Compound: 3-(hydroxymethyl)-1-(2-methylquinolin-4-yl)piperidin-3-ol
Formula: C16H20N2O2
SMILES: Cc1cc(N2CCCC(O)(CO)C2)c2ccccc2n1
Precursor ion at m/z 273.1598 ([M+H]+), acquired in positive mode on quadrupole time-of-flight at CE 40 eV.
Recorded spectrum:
**Big peaks (> 30 %)** 273.160
**Mid-size peaks (5–30 %)** 144.081; 158.086; 159.092; 171.092; 185.108; 227.119; 243.149; 255.149
**Small peaks (≤ 5 %)** 143.073; 173.107; 197.108; 199.123; 241.135
